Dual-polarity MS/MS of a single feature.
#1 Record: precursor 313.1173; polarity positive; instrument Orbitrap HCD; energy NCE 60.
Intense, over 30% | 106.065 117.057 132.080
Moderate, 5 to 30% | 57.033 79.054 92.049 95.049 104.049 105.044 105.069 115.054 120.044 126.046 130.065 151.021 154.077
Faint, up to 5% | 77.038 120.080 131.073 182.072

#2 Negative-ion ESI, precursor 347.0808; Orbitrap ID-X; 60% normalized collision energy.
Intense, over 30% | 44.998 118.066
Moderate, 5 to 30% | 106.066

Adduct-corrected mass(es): 312.1100 from 313.1173 as [M+H]+; 312.1114 from 347.0808 as [M+Cl]-.
Q: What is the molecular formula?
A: C17H16N2O4
Q: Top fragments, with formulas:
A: from the [M+H]+ precursor, 132.080 C9H10N+, 120.044 C7H6NO+, 117.057 C8H7N+, 106.065 C7H8N+, 92.049 C6H6N+
Q: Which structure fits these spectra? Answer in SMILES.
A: O=C(Nc1ccccc1)OCC1CN(c2ccccc2)C(=O)O1
